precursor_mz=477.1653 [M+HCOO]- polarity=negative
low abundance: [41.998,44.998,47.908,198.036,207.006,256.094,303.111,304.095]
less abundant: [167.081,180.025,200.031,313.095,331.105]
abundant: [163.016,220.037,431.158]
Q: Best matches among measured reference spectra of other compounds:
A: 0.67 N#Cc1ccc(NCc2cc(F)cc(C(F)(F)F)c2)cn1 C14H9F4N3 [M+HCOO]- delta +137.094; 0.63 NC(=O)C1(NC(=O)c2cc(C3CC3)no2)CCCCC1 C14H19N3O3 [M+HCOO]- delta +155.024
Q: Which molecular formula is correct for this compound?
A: C20H24F4N2O4
Q: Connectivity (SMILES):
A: CC(C)(C)OC(=O)N1CCC(C(=O)NCC(=O)c2ccc(F)c(C(F)(F)F)c2)CC1
Q: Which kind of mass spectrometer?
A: Orbitrap ID-X
Q: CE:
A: merged NCE 15/20/60
